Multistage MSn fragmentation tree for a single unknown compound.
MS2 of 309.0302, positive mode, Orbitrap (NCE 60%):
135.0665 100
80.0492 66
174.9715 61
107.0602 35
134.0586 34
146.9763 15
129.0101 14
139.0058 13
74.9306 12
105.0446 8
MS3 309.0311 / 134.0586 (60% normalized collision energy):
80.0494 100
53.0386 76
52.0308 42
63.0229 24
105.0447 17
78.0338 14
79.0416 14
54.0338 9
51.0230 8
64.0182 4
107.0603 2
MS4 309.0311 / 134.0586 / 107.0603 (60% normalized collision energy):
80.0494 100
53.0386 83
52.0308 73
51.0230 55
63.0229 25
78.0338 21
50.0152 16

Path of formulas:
C13H11Cl2N4O+, minus C7H5Cl2O gives C6H6N4+
adduct: [M+H]+
formula: C13H10Cl2N4O
smiles: Oc1c(Cl)cc(Cl)cc1CNc1ccc2n[nH]nc2c1
